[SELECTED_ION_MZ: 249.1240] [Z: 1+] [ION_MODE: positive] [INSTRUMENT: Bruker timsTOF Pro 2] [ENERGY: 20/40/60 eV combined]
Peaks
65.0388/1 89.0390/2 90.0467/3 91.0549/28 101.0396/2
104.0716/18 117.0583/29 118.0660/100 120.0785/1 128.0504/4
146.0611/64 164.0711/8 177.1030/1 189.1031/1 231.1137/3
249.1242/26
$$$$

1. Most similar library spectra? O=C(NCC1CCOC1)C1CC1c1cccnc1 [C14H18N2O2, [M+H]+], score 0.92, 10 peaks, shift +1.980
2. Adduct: [M+H]+
3. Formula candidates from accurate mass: C10H17FN2O4 (-2.1 ppm), C13H16N2O3 (+2.5 ppm), C11H21O4P (-4.1 ppm); 11 CHNOPSFCl formulas within 10 ppm
4. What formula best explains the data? C13H16N2O3
5. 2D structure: CN(CCC(=O)O)C(=O)C1CC1c1cccnc1
